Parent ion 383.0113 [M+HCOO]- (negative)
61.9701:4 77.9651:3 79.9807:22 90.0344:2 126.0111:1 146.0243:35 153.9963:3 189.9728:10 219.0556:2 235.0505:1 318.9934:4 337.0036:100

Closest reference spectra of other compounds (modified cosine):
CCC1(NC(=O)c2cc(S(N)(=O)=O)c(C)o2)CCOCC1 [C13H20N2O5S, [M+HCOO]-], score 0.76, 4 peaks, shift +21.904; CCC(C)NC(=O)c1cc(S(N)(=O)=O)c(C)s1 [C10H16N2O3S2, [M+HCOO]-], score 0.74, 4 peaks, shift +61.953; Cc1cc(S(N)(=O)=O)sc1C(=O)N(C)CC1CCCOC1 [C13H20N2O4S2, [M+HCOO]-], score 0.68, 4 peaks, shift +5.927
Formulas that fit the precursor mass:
C9H14ClF2O7P (-0.8 ppm), C14H11ClN2O4S (+0.9 ppm), C11H6N4O9 (-1.1 ppm), C9H14ClF3N2O2S2 (-1.9 ppm), C18H8FO4P (-3.9 ppm); 69 CHNOPSFCl formulas within 5 ppm
Elemental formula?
C14H11ClN2O4S
What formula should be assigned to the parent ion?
C15H12ClN2O6S-
How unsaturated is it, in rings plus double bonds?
10
Chemical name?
chlorthalidone
Report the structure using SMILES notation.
NS(=O)(=O)c1cc(C2(O)NC(=O)c3ccccc32)ccc1Cl
Which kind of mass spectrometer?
Orbitrap ID-X
CE:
NCE 15/20/60 merged
